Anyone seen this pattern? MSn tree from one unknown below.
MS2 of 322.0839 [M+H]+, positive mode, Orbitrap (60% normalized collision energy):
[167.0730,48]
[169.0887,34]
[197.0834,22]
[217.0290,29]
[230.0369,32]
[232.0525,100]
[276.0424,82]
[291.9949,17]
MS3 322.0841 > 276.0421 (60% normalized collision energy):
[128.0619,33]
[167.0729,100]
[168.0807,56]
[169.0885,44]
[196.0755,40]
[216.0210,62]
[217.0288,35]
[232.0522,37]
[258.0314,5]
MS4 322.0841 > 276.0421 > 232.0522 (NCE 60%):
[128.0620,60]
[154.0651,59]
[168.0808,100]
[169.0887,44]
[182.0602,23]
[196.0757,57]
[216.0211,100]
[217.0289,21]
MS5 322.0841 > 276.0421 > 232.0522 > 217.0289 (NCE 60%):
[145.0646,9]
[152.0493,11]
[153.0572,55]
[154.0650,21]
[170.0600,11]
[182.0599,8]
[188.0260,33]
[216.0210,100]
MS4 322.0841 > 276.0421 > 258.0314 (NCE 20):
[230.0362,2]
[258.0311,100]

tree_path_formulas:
C16H17ClNO4+ -(C2H6O)-> C14H11ClNO3+ -(CO2)-> C13H11ClNO+ -(CH3)-> C12H8ClNO+
C16H17ClNO4+ -(C2H6O)-> C14H11ClNO3+ -(H2O)-> C14H9ClNO2+
{"formula": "C16H16ClNO4", "smiles": "CCOC(=O)c1cc(-c2cc(Cl)ccc2C(=O)O)n(C)c1C"}
